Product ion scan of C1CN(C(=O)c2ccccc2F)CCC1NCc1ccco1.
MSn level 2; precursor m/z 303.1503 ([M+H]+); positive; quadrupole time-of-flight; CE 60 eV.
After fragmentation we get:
81.0340:100[C5H5O+] 95.0297:9[C6H4F+] 123.0246:13[C7H4FO+]
CCS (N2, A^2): 167.5
